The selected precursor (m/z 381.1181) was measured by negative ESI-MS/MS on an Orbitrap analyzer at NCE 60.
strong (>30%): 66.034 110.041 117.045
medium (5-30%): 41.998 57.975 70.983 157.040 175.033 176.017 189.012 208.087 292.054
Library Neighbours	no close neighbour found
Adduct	[M-H]-
Formula	C20H19FN4OS
Precursor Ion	C20H18FN4OS-
Fragments	175.033 C9H7N2S-; 157.040 C9H5N2O-; 110.041 C6H5FN-; 66.034 C4H4N-; 41.998 CNO-
Diagnostic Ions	41.998 = cyanate
Smiles	O=C(c1csc(Nc2ccccc2)n1)N1CCN(c2ccccc2F)CC1
